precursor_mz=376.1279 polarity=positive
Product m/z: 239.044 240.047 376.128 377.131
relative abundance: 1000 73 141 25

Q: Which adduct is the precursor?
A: [M+H]+
Q: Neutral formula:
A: C19H16F3N3O2
Q: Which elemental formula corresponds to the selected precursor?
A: C19H17F3N3O2+
Q: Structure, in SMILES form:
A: COc1ccc(C)cc1NC(=O)c1cccc(-n2ccc(C(F)(F)F)n2)c1
Q: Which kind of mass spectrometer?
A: Bruker timsTOF Pro 2
Q: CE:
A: 20 eV
Q: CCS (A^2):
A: 188.5
